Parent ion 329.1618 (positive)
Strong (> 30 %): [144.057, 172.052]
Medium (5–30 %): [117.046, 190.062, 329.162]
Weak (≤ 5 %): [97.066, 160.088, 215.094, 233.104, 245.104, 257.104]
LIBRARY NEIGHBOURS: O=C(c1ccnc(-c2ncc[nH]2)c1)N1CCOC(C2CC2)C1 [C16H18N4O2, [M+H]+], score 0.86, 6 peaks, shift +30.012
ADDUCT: [M+H]+
NEUTRAL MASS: 328.1535
CANDIDATE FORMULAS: C10H26ClN6O2P (+0.6 ppm), C14H27ClF2N2S (-1.9 ppm), C17H20N4O3 (+3.0 ppm), C12H29ClN4S2 (+7.0 ppm); 42 CHNOPSFCl formulas within 10 ppm
FORMULA: C17H20N4O3
FRAGMENTS: 245.104 C12H13N4O2+, 172.052 C9H6N3O+, 144.057 C8H6N3+, 117.046 C7H5N2+, 97.066 C6H9O+
GROUPS: amide; pyridine; morpholine; imidazole
SMILES: O=C(c1ccnc(-c2ncc[nH]2)c1)N1CCOC(C2CCCO2)C1
INSTRUMENT: Bruker timsTOF Pro 2
COLLISION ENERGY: 40 eV
CCS: 172.3
